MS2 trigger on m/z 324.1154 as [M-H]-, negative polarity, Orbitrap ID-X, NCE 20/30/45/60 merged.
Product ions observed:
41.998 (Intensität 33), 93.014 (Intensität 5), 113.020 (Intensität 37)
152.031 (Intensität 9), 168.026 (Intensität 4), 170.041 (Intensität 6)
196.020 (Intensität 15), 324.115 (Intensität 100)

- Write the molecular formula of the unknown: C15H17F2N3O3
- Output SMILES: O=C(CNC(=O)c1ccc(F)c(F)c1)NC1CCCCNC1=O
